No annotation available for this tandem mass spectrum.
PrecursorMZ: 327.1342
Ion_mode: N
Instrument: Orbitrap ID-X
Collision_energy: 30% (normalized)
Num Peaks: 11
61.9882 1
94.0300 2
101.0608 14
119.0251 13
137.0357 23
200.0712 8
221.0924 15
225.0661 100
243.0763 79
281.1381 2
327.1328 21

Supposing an [M-H]- ion, M works out to 327.1342 + 1.0073 = 328.1415 Da.
5 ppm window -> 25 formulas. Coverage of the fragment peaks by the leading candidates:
C14H24F3O3P -0.1 ppm, 81%
C12H21N6O3P +0.6 ppm, 99%
C11H17FN8O3 +2.2 ppm, 99%
C18H20N2O4 -2.5 ppm, 99%
Result: C18H20N2O4 (-2.5 ppm, RDBE 10). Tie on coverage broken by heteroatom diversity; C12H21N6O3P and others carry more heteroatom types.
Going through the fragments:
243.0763 C13H11N2O3-, loss of C5H8O
225.0661 C13H9N2O2-, loss of C5H10O2
221.0924 C11H13N2O3-, loss of C7H6O
200.0712 C12H10NO2-, loss of C6H9NO2
137.0357 C6H5N2O2-, loss of C12H14O2
119.0251 C6H3N2O-, loss of C12H16O3
Bond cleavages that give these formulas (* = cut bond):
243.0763 *n1cc(C(N)=O)c(=O)cc1C(O)c1ccccc1
225.0661 *C(c1ccccc1)c1cc(=O)c(C(N)=O)cn1*
221.0924 *c1cc(=O)c(C(N)=O)cn1C(=O)CC(C)C
200.0712 *c1cn(*)c(C(O)c2ccccc2)cc1=O
Taken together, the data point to CC(C)CC(=O)n1cc(C(N)=O)c(=O)cc1C(O)c1ccccc1 (C18H20N2O4).
